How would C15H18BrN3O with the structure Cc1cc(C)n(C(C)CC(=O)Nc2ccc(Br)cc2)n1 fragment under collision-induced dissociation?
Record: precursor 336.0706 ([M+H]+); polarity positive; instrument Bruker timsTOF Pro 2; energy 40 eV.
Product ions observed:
peak_mz | 97.0760 | 93.0573 | 69.0333 | 123.0920 | 169.9605 | 240.0019 | 165.1028 | 171.9756
Relative intensity | 100 | 26 | 25 | 23 | 18 | 16 | 14 | 10
ion | C5H9N2+ | C6H7N+ | C4H5O+ | C7H11N2+ | C6H5BrN+ | C10H11BrNO+ | C9H13N2O+ | C6H7BrN+
CCS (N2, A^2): 174.7
